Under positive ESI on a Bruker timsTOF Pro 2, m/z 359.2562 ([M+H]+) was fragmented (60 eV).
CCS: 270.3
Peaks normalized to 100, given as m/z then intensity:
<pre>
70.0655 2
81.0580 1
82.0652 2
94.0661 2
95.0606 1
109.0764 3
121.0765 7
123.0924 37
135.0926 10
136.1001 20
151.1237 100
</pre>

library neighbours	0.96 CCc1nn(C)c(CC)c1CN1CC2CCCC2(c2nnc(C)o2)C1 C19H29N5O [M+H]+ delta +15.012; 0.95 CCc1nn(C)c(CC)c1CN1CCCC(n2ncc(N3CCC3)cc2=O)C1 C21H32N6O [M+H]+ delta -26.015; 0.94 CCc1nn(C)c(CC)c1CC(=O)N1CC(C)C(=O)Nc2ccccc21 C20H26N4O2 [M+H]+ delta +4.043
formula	C19H30N6O
smiles	CCc1nn(C)c(CC)c1CN1CC(OC)CC1c1nnc2n1CCC2
